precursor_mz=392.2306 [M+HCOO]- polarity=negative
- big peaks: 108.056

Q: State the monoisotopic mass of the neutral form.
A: 347.2321
Q: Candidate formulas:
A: C18H29N5O2 (+0.8 ppm), C16H34N3O3P (-4.0 ppm), C13H29F4N5O (+4.5 ppm), C17H33NO6 (+4.6 ppm), C18H34FNO2S (+8.5 ppm); 12 CHNOPSFCl formulas within 10 ppm
Q: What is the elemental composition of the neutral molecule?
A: C18H29N5O2
Q: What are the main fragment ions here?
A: 108.056 C5H6N3-
Q: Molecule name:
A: 2-(2-cyclohexylacetamido)-N-[2-(3-cyclopropyl-4H-1,2,4-triazol-4-yl)ethyl]propanamide
Q: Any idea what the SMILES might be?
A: N(C(=O)CC1CCCCC1)C(C)C(=O)NCCn1cnnc1C1CC1
Q: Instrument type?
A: Bruker timsTOF Pro 2
Q: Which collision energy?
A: 60 eV
Q: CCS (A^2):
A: 200.4
